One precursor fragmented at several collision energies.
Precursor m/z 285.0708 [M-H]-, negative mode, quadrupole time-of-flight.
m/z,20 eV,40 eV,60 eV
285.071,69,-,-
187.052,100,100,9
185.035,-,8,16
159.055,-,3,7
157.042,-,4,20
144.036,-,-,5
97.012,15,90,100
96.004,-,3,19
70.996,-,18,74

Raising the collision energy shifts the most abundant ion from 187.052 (C10H7N2O2-) to 97.012 (C5H5S-).
{"formula": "C15H14N2O2S", "smiles": "Cc1ccsc1C(=O)Nc1ccc2c(c1)CCC(=O)N2", "name": "3-methyl-N-(2-oxo-1,2,3,4-tetrahydroquinolin-6-yl)thiophene-2-carboxamide"}
